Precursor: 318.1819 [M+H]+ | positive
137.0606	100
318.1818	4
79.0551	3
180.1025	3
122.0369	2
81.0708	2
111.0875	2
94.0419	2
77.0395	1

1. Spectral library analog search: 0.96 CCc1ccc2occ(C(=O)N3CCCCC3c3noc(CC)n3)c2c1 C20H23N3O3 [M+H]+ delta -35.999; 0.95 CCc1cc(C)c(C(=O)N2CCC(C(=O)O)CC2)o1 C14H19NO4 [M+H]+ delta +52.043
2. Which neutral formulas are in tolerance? C17H23N3O3 (+2.2 ppm), C13H27F3NO2P (+4.6 ppm), C11H24N7O2P (+5.4 ppm), C12H23F4N3O2 (+6.3 ppm); 22 CHNOPSFCl formulas within 10 ppm
3. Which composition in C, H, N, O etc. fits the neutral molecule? C17H23N3O3
4. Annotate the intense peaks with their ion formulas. 137.0606 C8H9O2+
5. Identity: N-[1-(3-cyclopentyl-1,2,4-oxadiazol-5-yl)ethyl]-5-ethyl-3-methylfuran-2-carboxamide
6. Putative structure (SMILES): CCc1cc(C)c(C(=O)NC(C)c2nc(C3CCCC3)no2)o1
7. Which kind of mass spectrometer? Bruker timsTOF Pro 2
8. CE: 20/40/60 eV combined
9. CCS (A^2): 181.0
